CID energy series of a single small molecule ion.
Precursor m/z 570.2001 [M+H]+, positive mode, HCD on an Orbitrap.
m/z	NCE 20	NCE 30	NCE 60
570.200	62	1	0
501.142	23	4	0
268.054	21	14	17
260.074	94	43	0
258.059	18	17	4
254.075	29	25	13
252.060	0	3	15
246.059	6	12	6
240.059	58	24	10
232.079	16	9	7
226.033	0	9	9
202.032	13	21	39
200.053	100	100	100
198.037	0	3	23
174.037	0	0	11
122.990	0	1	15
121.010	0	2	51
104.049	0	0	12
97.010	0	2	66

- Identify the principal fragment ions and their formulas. 501.142 C27H25N4O2S2+, 268.054 C14H10N3OS+, 260.074 C14H14NO2S+, 258.059 C14H12NO2S+, 254.075 C14H12N3S+, 252.060 C14H10N3S+, 246.059 C13H12NO2S+, 240.059 C13H10N3S+
- what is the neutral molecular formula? C31H31N5O2S2
- Any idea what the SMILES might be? COCCCc1sc(-c2ccccc2)nc1C(=O)Nc1ccccc1-c1nc2cc(CN3CCCC3)cnc2s1
